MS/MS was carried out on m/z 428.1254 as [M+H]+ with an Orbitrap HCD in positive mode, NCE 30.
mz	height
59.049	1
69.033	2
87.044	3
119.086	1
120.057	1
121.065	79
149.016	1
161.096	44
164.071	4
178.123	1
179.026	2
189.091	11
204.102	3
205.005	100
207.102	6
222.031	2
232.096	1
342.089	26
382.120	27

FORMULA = C23H22ClNO5
GROUPS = carboxylic acid; amide; benzene ring; furan; aryl chloride
SMILES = CC(C)(Oc1ccc(CCNC(=O)c2ccc(-c3ccc(Cl)cc3)o2)cc1)C(=O)O
